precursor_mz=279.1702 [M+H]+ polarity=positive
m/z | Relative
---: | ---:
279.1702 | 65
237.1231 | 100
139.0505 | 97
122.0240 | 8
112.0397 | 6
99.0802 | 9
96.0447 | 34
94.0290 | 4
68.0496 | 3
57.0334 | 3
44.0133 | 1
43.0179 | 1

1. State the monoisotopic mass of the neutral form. 278.1630
2. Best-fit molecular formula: C15H22N2O3
3. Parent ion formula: C15H23N2O3+
4. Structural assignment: CC(C)Oc1cncc(C(=O)NC2(C)CCCOC2)c1
5. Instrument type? Orbitrap ID-X
6. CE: merged NCE 20/30/60
